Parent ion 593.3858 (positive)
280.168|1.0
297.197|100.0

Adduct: [2M+H]+
Neutral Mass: 296.1889
Formula: C19H24N2O
Smiles: c1ccc(CNCc2ccc(C)cc2)cc1NC(=O)CCC
Name: N-[3-({[(4-methylphenyl)methyl]amino}methyl)phenyl]butanamide
Instrument: Bruker timsTOF Pro 2
Collision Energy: 20 eV
Ccs: 242.3
